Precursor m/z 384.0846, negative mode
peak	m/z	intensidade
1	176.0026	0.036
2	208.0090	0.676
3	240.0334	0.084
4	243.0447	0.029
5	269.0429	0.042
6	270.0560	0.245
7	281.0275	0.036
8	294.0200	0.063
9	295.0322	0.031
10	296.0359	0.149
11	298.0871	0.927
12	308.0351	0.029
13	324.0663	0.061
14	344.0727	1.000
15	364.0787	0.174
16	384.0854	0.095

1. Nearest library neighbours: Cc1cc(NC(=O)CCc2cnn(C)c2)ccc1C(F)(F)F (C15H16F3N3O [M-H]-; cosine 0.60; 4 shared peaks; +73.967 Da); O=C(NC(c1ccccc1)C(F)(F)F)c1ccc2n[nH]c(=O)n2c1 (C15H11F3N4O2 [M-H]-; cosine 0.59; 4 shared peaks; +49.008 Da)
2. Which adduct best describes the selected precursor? [M-H]-
3. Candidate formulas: C16H15ClF3N5O (+0.4 ppm), C17H13F2N7S (-0.6 ppm), C14H19F3NO6P (+4.3 ppm), C15H20F4NO2PS (+7.9 ppm); 149 CHNOPSFCl formulas within 10 ppm
4. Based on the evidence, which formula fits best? C16H15ClF3N5O
5. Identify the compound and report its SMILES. CCn1nc(C)cc1C(=O)Nc1nc2c(Cl)cccc2n1CC(F)(F)F
6. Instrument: Bruker timsTOF Pro 2
7. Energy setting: stepped 20/40/60 eV
8. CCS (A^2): 186.2
